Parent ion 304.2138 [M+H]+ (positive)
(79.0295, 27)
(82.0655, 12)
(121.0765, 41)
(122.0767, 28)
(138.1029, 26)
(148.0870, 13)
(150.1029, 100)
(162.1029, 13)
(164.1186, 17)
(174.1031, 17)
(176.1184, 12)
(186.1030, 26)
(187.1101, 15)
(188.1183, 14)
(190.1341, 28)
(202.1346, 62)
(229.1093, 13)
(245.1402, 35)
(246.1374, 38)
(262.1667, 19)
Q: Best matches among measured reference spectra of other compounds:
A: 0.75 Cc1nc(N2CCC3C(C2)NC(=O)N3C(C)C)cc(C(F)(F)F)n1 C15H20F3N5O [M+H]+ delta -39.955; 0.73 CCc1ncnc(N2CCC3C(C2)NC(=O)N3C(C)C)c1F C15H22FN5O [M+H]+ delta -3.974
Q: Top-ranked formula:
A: C16H25N5O
Q: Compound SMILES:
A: CC(C)c1nccc(N2CCC3C(C2)NC(=O)N3C(C)C)n1
Q: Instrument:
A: Bruker timsTOF Pro 2
Q: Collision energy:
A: 60 eV
Q: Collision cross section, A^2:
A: 171.1
